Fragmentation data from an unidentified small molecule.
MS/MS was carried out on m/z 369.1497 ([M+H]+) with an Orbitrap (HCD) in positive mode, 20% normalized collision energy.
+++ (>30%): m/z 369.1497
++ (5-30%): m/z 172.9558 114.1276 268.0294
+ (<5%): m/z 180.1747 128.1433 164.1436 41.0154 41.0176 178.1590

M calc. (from [M+H]+): 369.1497 - 1.0073 = 368.1424 Da
Mass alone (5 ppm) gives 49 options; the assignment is C19H26Cl2N2O, error +0.6 ppm, RDBE 7.
Taking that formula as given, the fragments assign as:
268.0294 C13H12Cl2NO+, loss of C6H15N
172.9558 C7H3Cl2O+, loss of C12H24N2
114.1276 C7H16N+, loss of C12H11Cl2NO
Putative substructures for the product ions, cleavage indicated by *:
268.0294 *CC1C(C*)C1CNC(=O)c1cc(Cl)cc(Cl)c1
172.9558 *C(=O)c1cc(Cl)cc(Cl)c1
Assigned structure CC(C)(C)CCN1CC2C(CNC(=O)c3cc(Cl)cc(Cl)c3)C2C1; molecular formula C19H26Cl2N2O.
